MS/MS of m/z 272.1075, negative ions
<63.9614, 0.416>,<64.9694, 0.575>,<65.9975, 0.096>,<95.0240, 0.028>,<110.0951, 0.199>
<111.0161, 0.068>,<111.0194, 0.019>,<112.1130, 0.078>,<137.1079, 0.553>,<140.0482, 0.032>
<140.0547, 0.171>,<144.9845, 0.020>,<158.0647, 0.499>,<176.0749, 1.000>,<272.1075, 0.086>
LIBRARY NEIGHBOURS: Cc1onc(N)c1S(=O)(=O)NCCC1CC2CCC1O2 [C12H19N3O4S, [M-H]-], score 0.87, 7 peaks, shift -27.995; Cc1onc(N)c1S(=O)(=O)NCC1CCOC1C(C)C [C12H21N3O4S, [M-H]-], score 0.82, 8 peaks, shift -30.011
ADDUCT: [M-H]-
NEUTRAL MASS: 273.1147
FORMULA: C11H19N3O3S
SMILES: Cc1onc(N)c1S(=O)(=O)NC1CCCC1(C)C
NAME: 3-amino-N-(2,2-dimethylcyclopentyl)-5-methyl-1,2-oxazole-4-sulfonamide
INSTRUMENT: Bruker timsTOF Pro 2
COLLISION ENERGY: 40 eV
CCS: 159.2
